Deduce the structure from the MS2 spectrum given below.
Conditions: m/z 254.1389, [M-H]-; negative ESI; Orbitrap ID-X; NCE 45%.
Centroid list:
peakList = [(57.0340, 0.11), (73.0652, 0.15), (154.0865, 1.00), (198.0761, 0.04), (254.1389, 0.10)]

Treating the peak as [M-H]- leaves a neutral of 254.1389 + 1.0073 = 255.1462 Da.
Formula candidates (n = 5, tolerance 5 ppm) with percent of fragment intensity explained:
C8H22ClN5O2 -0.1 ppm, 23%
C7H22N5O3P +0.6 ppm, 97%
C13H21NO4 -3.5 ppm, 100%
Final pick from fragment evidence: C13H21NO4, at -3.5 ppm, RDBE 4.
Interpreting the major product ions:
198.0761 C9H12NO4-, loss of butene (C4H8)
154.0865 C8H12NO2-, loss of C5H8O2 (Boc group as isobutene + CO2)
73.0652 C4H9O-, loss of C9H11NO3
57.0340 C3H5O-, loss of C10H15NO3
The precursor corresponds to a C13H21NO4 species with structure CC(C)(C)OC(=O)N1CC2CCC(C1)C2C(=O)O.
